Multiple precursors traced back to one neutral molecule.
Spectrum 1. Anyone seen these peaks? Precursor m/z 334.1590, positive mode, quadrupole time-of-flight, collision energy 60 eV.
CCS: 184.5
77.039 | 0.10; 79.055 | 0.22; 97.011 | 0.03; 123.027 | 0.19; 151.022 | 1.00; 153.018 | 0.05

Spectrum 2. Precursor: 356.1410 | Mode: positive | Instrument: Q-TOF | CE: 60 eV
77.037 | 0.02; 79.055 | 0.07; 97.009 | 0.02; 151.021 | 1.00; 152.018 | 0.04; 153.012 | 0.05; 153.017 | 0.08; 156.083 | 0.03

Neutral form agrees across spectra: 333.1517 from 334.1590 as [M+H]+; 333.1518 from 356.1410 as [M+Na]+.
Identify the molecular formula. C17H23N3O2S
For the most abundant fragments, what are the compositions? from the [M+H]+ precursor, 151.022 C8H7OS+, 123.027 C7H7S+
Please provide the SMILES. CC(C)(NC(=O)c1cc2c(s1)CCC2)c1noc(C(C)(C)C)n1
